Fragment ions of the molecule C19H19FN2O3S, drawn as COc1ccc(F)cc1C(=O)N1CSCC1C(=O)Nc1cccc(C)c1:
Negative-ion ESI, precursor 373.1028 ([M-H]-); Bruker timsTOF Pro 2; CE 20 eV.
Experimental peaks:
| m/z | rel. int. |
|---|---|
| 192.049 | 100 |
| 373.104 | 60 |
| 327.116 | 19 |
| 208.042 | 10 |
| 212.019 | 9 |
| 194.063 | 8 |
| 258.093 | 5 |
| 201.067 | 4 |
| 295.088 | 3 |
